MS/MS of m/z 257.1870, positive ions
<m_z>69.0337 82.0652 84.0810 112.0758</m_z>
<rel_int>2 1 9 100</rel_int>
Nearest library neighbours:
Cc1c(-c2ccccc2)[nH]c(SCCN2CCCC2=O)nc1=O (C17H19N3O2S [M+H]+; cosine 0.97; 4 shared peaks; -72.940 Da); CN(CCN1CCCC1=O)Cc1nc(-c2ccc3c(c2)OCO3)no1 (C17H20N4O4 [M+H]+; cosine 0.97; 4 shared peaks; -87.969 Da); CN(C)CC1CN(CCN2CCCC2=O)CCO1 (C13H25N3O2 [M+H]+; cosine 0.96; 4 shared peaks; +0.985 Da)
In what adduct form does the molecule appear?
[M+H]+
Which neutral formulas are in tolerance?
C13H24N2O3 (+4.0 ppm), C11H21FN6 (-5.7 ppm), C13H24F4 (-6.6 ppm)
Composition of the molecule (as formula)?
C13H24N2O3
What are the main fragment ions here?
112.0758 C6H10NO+; 84.0810 C5H10N+
Unsaturation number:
3
Substructures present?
lactam; methoxy; tertiary amine; pyrrolidine
Structure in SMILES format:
COCC1CC(OC)CN1CCN1CCCC1=O
What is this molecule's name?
1-{2-[(2S,4R)-4-methoxy-2-(methoxymethyl)pyrrolidin-1-yl]ethyl}pyrrolidin-2-one
Instrument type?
Bruker timsTOF Pro 2
Collision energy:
40 eV
CCS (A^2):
154.6
